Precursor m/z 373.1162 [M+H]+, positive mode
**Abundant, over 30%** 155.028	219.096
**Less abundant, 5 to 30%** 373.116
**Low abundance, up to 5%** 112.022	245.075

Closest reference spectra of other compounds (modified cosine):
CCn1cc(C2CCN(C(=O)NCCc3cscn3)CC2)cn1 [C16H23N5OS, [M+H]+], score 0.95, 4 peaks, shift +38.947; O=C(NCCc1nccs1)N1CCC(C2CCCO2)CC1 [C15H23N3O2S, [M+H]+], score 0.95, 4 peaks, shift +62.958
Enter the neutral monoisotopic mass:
372.1079
What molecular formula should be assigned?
C18H20N4OS2
Major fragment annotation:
245.075 C13H13N2OS+; 219.096 C12H15N2S+; 155.028 C6H7N2OS+
Unsaturation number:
11
Which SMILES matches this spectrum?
O=C(NCCc1nccs1)N1CCC(c2nc3ccccc3s2)CC1
Which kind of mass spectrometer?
Bruker timsTOF Pro 2
Energy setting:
20 eV
CCS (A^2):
185.4
